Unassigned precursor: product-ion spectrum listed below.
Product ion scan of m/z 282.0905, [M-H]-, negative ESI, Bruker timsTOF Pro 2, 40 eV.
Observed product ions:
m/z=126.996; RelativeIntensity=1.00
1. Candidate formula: C14H18ClNO3
2. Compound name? 1-[2-(3-chlorophenoxy)ethyl]piperidine-3-carboxylic acid
3. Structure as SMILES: O=C(O)C1CCCN(CCOc2cccc(Cl)c2)C1
